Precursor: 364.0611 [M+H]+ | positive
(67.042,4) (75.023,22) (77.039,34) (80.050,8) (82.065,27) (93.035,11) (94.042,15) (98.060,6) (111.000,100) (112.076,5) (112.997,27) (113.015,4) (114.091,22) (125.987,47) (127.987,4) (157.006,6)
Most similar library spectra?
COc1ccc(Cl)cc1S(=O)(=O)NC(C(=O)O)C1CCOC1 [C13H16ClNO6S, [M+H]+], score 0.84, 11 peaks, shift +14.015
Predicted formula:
C14H18ClNO6S
Present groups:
carboxylic acid; methoxy; sulfonamide; benzene ring; pyrrolidine; aryl chloride
SMILES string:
COCC1(C(=O)O)CCCN1S(=O)(=O)c1ccc(Cl)cc1OC
Instrument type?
Bruker timsTOF Pro 2
Energy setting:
60 eV
CCS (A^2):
169.3
